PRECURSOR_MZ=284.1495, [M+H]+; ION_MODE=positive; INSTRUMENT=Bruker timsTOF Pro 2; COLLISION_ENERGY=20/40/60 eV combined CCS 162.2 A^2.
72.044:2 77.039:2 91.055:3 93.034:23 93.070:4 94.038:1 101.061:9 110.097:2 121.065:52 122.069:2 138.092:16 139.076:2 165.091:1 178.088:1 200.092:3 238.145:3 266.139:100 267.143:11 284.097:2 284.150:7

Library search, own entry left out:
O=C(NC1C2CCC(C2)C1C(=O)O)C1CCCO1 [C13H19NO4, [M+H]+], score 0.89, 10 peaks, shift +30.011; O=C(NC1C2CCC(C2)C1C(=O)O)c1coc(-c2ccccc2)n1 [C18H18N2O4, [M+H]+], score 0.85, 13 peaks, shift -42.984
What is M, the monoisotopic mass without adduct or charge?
283.1420
Write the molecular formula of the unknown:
C14H21NO5
Precursor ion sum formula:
C14H22NO5+
Which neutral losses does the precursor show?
H2O (water) to 266.139, CH2O2 (formic acid (or H2O + CO)) to 238.145
Proposed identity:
(1RS,2SR,3RS,4SR)-3-[(2RS&,3RS&)-3-methyl-1,4-dioxane-2-amido]bicyclo[2.2.1]heptane-2-carboxylic acid
Best-matching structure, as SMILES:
CC1OCCOC1C(=O)NC1C2CCC(C2)C1C(=O)O
